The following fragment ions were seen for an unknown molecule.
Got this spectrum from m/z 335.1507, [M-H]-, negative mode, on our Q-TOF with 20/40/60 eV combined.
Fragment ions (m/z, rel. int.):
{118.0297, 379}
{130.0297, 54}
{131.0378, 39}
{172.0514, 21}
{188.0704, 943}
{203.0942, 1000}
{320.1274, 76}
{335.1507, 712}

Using [M-H]-, the arithmetic 335.1507 + 1.0073 gives 336.1580 Da for M.
Of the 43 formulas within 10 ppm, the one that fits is C19H20N4O2 (-1.9 ppm, RDBE 12).
Fragment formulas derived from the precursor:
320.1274 C18H16N4O2-, loss of a methyl radical (CH3)
203.0942 C10H11N4O-, loss of C9H8O
130.0297 C8H4NO-, loss of C11H15N3O
Which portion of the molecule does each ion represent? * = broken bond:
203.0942 *NCc1n[nH]c(-c2ccc(OC)cc2)n1
130.0297 *NC(=O)Cc1ccccc1*
Candidate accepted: COc1ccc(-c2nc(CNC(=O)Cc3ccccc3C)n[nH]2)cc1, C19H20N4O2.
